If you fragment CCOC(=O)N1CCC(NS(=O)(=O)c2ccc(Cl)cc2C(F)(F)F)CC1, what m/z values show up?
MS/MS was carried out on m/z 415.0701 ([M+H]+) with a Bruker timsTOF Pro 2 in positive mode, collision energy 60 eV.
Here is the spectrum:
67.054 [5.9] (C5H7+)
82.065 [6.1] (C5H8N+)
84.081 [100.0] (C5H10N+)
112.112 [5.4] (C7H14N+)
128.071 [14.9] (C6H10NO2+)
175.984 [7.5]
178.988 [34.0] (C7H3ClF3+)
CCS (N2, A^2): 180.2
